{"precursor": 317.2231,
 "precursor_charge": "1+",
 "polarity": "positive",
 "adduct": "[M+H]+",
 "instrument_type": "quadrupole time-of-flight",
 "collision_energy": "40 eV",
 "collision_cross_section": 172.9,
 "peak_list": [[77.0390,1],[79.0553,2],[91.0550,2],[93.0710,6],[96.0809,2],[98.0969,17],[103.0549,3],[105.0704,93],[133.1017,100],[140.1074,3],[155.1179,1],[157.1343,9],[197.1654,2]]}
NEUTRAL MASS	316.2151
FRAGMENTS	157.1343 C8H17N2O+, 140.1074 C8H14NO+, 133.1017 C10H13+, 98.0969 C6H12N+, 93.0710 C7H9+
FORMULA	C19H28N2O2
SMILES	CC(=O)NCC1CCN(C(=O)C(C)(C)c2ccccc2C)CC1
